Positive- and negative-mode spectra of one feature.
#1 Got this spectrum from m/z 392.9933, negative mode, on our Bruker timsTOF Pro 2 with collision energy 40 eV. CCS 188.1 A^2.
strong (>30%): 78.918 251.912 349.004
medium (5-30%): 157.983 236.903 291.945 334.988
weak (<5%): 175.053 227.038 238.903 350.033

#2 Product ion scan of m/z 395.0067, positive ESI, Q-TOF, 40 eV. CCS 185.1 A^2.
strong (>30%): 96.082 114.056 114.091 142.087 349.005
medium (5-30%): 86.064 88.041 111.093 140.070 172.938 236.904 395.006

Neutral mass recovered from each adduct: 394.0006 from 392.9933 as [M-H]-, 393.9994 from 395.0067 as [M+H]+.
Elemental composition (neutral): C13H16BrFN2O4S
Top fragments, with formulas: from the [M-H]- precursor, 349.004 C12H15BrFN2O2S-; 334.988 C11H13BrFN2O2S-; 291.945 C9H8BrFNO2S-; 236.903 C6H3BrFO2S-; 78.918 Br-
Any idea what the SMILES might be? O=C(O)CN1CCC(NS(=O)(=O)c2ccc(F)c(Br)c2)CC1
